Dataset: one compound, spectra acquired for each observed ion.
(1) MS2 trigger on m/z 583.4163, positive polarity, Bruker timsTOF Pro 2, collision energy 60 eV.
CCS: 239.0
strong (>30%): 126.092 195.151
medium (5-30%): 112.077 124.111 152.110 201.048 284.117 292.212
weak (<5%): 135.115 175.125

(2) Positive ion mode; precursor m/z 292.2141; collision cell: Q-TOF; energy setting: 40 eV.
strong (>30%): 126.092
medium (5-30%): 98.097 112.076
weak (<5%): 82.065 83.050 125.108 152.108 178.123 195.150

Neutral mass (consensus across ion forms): 291.2045 from 583.4163 as [2M+H]+, 291.2068 from 292.2141 as [M+H]+
Question: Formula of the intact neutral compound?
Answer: C15H25N5O
Question: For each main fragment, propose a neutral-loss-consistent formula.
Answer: from the [M+H]+ precursor, 195.150 C11H19N2O+, 126.092 C7H12NO+, 125.108 C7H13N2+, 112.076 C6H10NO+, 98.097 C6H12N+
Question: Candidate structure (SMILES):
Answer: CCc1nncn1CCNC(=O)C1CCCNC1C1CC1
Question: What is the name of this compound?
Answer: (2R,3R)-2-cyclopropyl-N-[2-(3-ethyl-4H-1,2,4-triazol-4-yl)ethyl]piperidine-3-carboxamide
